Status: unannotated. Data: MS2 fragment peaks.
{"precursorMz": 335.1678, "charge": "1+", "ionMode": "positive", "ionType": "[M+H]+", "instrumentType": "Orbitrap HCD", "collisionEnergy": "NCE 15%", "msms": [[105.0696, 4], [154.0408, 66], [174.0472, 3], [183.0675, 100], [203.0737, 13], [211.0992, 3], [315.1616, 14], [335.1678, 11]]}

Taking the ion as [M+H]+, the neutral mass is 335.1678 - 1.0073 = 334.1605 Da.
Taking C17H20F2N4O from the 20 candidates at 5 ppm (0.0 ppm error, RDBE 9).
Major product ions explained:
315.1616 C17H20FN4O+, loss of hydrogen fluoride (FH)
203.0737 C7H9F2N4O+, loss of C10H12
183.0675 C7H8FN4O+, loss of C10H13F
154.0408 C6H5FN3O+, loss of C11H16FN
Fragment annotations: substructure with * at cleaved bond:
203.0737 *CN(*)C(=O)Nc1cnn(C)c1C(F)F
So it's Cn1ncc(NC(=O)N2CC(C)(C)C2c2ccccc2)c1C(F)F, which fits C17H20F2N4O.
